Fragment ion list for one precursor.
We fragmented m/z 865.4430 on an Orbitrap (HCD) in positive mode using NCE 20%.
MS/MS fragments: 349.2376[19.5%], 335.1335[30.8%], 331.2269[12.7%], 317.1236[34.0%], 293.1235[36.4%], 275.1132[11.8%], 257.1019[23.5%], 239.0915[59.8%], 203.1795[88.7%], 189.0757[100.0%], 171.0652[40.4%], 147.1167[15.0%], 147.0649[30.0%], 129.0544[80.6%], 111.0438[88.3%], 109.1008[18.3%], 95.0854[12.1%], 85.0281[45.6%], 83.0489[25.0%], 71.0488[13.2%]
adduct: [M+H]+
formula: C41H68O19
groups: ester; alcohol
smiles: C=CC(C)(O)CCC=C(C)CCC=C(C)COC1OC(C)C(OC2OC(C)C(OC3OC(C)C(OC4OC(C)C(OC(C)=O)C(O)C4O)C(O)C3O)C(O)C2O)C(O)C1O
